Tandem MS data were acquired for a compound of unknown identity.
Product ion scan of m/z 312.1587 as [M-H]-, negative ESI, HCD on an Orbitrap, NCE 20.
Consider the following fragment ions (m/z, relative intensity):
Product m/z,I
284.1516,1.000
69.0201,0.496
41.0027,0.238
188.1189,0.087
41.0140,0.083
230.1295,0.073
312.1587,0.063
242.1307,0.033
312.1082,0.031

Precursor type [M-H]-; M(neutral) = 312.1587 + 1.0073 = 313.1660 Da.
My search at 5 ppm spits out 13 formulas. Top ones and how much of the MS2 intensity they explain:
C12H20FN7O2 -0.9 ppm, 100%
C15H19N7O +2.8 ppm, 100%
C11H24FN3O6 +3.4 ppm, 66%
Fragment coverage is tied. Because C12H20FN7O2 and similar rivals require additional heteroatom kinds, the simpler C15H19N7O is chosen (+2.8 ppm; RDBE 10).
With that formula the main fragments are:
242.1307 C14H16N3O-, loss of CH2N4
230.1295 C13H16N3O-, loss of C2H2N4
188.1189 C11H14N3-, loss of C4H4N4O
69.0201 CHN4-, loss of C14H17N3O
41.0027 C2HO-, loss of C13H17N7
Candidate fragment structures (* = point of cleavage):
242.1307 *CCC(=O)Nc1ccc2c(c1)nc(C(C)C)n2C
230.1295 *CC(=O)Nc1ccc2c(c1)nc(C(C)C)n2C
188.1189 *Nc1ccc2c(c1)nc(C(C)C)n2C
69.0201 *n1cnnn1
These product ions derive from CC(C)c1nc2cc(NC(=O)CCn3cnnn3)ccc2n1C, molecular formula C15H19N7O.
